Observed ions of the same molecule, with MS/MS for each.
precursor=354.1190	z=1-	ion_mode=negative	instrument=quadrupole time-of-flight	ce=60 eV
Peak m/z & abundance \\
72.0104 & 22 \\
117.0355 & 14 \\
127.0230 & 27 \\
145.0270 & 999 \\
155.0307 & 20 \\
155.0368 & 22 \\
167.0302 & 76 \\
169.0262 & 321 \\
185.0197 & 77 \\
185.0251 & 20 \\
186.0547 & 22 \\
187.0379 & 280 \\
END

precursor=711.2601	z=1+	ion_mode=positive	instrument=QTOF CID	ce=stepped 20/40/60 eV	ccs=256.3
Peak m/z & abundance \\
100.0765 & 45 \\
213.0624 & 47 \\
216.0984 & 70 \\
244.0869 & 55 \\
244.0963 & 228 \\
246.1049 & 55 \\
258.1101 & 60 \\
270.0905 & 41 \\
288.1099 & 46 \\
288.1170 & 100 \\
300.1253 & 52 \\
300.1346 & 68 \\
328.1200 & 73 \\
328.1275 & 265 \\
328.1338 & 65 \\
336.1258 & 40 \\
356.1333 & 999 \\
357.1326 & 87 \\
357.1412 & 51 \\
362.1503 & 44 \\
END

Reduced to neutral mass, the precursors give 355.1263 from 354.1190 as [M-H]-; 355.1264 from 711.2601 as [2M+H]+.
What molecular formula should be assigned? C15H16F3N5O2. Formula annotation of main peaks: from the [2M+H]+ precursor, 356.1333 C15H17F3N5O2+, 258.1101 C13H15F3NO+, 100.0765 C5H10NO+. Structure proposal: CC1COC(c2cccc(C(F)(F)F)c2)CN1C(=O)Cn1cnnn1.
